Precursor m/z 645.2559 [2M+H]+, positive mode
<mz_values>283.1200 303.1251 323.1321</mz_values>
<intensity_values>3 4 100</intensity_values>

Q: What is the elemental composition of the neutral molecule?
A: C15H16F2N4O2
Q: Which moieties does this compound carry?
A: amide; benzene ring; pyrazole
Q: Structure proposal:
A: n1c(C(F)F)c(C(=O)Nc2cc(C(=O)NC)ccc2C)cn1C
Q: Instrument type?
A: Bruker timsTOF Pro 2
Q: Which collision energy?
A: 20 eV
Q: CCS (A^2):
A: 235.8
